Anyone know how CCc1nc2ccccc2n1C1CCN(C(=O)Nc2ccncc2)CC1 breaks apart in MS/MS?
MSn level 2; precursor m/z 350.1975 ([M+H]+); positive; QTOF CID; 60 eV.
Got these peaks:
| Product m/z | relative abundance |
| --- | --- |
| 78.033 | 23 |
| 82.067 | 23 |
| 84.082 | 24 |
| 93.045 | 29 |
| 121.041 | 999 |
| 131.061 | 26 |
| 132.069 | 176 |
| 133.040 | 33 |
| 147.092 | 255 |
